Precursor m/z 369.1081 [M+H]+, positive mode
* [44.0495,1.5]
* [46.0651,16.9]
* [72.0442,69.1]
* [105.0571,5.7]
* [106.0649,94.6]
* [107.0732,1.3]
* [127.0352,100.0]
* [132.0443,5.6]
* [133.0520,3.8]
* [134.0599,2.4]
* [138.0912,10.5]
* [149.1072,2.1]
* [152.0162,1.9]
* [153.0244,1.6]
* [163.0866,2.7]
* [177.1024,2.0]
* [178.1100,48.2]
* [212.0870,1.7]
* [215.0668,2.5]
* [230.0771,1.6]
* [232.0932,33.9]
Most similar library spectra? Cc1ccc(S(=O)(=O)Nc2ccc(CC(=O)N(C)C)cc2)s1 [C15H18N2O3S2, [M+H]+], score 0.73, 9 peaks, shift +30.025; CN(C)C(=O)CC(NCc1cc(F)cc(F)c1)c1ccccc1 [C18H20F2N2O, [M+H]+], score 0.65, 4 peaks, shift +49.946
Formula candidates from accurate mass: C17H18F2N2O3S (+0.6 ppm), C15H13ClN10 (-1.3 ppm), C10H15F3N8O2S (+4.7 ppm); 67 CHNOPSFCl formulas within 5 ppm
Neutral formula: C17H18F2N2O3S
What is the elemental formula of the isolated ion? C17H19F2N2O3S+
Assigned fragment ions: 178.1100 C10H14N2O+, 133.0520 C8H7NO+, 132.0443 C8H6NO+, 127.0352 C7H5F2+, 106.0649 C7H8N+, 105.0571 C7H7N+, 72.0442 C3H6NO+, 46.0651 C2H8N+
Resolved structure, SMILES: CN(C)C(=O)Cc1ccc(NS(=O)(=O)Cc2cc(F)cc(F)c2)cc1
MS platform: Orbitrap ID-X
Collision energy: 60% (normalized)
